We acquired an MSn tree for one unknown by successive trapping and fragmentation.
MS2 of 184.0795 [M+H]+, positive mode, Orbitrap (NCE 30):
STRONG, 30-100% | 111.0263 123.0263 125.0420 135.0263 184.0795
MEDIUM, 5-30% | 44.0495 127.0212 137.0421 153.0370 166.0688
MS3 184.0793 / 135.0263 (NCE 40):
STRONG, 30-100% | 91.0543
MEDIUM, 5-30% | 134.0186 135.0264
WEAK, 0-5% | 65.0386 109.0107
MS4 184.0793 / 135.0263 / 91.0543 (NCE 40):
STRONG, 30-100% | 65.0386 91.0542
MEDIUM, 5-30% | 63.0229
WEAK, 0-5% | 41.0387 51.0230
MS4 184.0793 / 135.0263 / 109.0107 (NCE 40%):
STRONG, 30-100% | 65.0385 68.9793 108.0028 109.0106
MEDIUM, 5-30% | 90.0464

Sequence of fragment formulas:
C9H14NOS+, minus CH7NO gives C8H7S+, minus CS gives C7H7+
C9H14NOS+, minus CH7NO gives C8H7S+, minus C2H2 gives C6H5S+
{"formula": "C9H13NOS", "smiles": "CNCC1OCCc2ccsc21", "name": "Ulotaront"}
